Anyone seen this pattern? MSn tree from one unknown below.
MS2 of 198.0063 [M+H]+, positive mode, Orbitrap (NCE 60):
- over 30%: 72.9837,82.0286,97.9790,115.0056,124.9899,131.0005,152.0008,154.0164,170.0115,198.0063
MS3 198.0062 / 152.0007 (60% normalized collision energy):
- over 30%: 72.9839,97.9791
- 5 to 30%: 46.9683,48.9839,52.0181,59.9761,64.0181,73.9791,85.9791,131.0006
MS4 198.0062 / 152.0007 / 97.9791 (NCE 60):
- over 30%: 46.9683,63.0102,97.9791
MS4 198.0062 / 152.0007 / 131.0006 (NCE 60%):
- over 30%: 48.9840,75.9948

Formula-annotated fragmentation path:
C7H5ClN3O2+, minus CH2O2 gives C6H3ClN3+, minus C2H2N2 gives C4HClN+
{"formula": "C7H4ClN3O2", "name": "6-Chloroimidazo[1,2-a]pyrimidine-2-carboxylic acid", "smiles": "O=C(O)c1cn2cc(Cl)cnc2n1"}
